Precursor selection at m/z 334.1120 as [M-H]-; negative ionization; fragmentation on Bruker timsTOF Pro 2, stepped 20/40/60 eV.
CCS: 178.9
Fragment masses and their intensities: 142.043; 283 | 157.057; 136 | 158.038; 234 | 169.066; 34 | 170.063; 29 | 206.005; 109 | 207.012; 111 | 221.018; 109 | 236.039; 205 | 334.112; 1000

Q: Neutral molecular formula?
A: C17H21NO4S
Q: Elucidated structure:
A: COc1ccc(S(=O)(=O)NC2CCCCC2O)c2ccccc12
